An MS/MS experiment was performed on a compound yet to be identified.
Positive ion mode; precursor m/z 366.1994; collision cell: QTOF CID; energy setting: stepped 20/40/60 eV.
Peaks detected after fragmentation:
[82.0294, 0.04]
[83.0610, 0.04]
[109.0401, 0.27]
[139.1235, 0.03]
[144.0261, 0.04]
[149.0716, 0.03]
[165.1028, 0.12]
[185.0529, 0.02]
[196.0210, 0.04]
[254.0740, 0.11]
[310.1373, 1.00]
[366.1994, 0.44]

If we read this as [M+H]+, the neutral should be 366.1994 - 1.0073 = 365.1921 Da.
formula_candidates=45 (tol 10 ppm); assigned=C19H25F2N3O2; error=+1.8 ppm; rdbe=8
How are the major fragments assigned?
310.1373 C15H18F2N3O2+, loss of butene (C4H8)
254.0740 C11H10F2N3O2+, loss of C8H16
165.1028 C9H13N2O+, loss of C10H13F2NO
144.0261 C6H4F2NO+, loss of C13H22N2O
109.0401 C5H5N2O+, loss of C14H21F2NO
83.0610 C4H7N2+, loss of C15H19F2NO2
Structural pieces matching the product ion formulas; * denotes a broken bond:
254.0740 *Oc1c(F)cc(NC(=O)c2cn(C)nc2*)cc1F
165.1028 *C(=O)c1cn(C)nc1C(C)(C)C
144.0261 *Nc1cc(F)c(O*)c(F)c1
109.0401 *C(=O)c1cn(C)nc1*
Best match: Cn1cc(C(=O)Nc2cc(F)c(OC(C)(C)C)c(F)c2)c(C(C)(C)C)n1 [C19H25F2N3O2]
